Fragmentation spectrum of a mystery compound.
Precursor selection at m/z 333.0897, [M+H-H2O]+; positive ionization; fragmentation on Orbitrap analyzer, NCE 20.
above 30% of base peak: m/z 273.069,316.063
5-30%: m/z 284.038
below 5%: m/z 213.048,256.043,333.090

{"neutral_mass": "350.0936", "precursor_ion": "C16H17N2O4S+", "fragments": "273.069 C14H13N2O2S+", "formula": "C16H18N2O5S", "rdbe": "9", "groups": "ester, amide, methoxy, benzene ring, thiazole", "smiles": "O(CC(=O)Nc1nc(CC(=O)OCC)cs1)c1ccc(OC)cc1"}
